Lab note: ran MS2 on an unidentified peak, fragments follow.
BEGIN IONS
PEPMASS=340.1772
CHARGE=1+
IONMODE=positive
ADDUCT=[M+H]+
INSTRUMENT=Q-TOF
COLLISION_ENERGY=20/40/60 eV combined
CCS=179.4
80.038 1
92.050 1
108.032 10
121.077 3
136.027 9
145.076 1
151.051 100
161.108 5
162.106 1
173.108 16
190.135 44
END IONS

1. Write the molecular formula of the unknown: C18H21N5O2
2. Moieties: methoxy; aniline nitrogen; urea; pyridine; pyrrolidine
3. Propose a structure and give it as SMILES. COc1cncc(NC(=O)N2Cc3cccnc3N3CCCC3C2)c1
